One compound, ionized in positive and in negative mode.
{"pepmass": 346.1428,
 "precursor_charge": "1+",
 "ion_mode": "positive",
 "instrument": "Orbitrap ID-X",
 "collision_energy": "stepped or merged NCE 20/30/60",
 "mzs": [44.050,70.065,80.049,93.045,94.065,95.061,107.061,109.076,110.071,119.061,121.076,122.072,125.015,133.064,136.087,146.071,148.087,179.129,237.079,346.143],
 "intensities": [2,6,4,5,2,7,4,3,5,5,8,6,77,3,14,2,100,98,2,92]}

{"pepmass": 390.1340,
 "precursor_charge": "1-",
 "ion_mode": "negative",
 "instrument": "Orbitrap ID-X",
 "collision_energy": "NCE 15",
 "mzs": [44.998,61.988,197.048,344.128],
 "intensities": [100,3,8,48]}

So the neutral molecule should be 345.1355 from 346.1428 as [M+H]+; 345.1358 from 390.1340 as [M+HCOO]-.
{"formula": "C17H20ClN5O", "fragments": "from the [M+HCOO]- precursor, 344.128 C17H19ClN5O-, 197.048 C9H10ClN2O-", "smiles": "Cc1ccc(N2CC(N(C)C(=O)NCc3ccc(Cl)cc3)C2)nn1"}
